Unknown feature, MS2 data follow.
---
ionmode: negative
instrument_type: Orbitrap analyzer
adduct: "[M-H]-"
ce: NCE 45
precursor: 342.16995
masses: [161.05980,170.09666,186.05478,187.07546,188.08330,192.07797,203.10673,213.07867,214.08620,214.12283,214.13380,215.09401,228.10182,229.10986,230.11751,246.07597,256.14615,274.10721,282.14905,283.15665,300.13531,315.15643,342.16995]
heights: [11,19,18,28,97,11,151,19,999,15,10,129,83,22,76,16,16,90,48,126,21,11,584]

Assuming [M-H]-, what neutral mass results? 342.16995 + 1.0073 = 343.1772 Da.
Accurate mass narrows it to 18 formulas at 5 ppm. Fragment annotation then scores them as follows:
C10H23F2N7O4 -2.1 ppm, 91%
C20H25NO4 -3.3 ppm, 99%
C11H27FN5O4P -3.6 ppm, 91%
C12H27ClFN5O3 -4.1 ppm, 82%
C16H21N7O2 +4.5 ppm, 84%
Given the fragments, C20H25NO4 is the most plausible formula (-3.3 ppm; RDBE 9).
Top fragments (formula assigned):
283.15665 C18H21NO2-, loss of C2H3O2
282.14905 C18H20NO2-, loss of C2H4O2
274.10721 C15H16NO4-, loss of C5H8
230.11751 C14H16NO2-, loss of C6H8O2
228.10182 C14H14NO2-, loss of C6H10O2
215.09401 C13H13NO2-, loss of C7H11O2
214.08620 C13H12NO2-, loss of C7H12O2
203.10673 C13H15O2-, loss of C7H9NO2
188.08330 C12H12O2-, loss of C8H12NO2
Candidate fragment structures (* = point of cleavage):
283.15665 *Oc1ccc(C2(C#N)CCC(*)CC2)cc1OC1CCCC1
282.14905 *Oc1ccc(C2(C#N)CCC(*)CC2)cc1OC1CCCC1
274.10721 *Oc1cc(C2(C#N)CCC(C(=O)O)CC2)ccc1OC
This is Cilomilast (C20H25NO4): COc1ccc(C2(C#N)CCC(C(=O)O)CC2)cc1OC1CCCC1
Compound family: Benzenoids > Phenol ethers > Anisoles
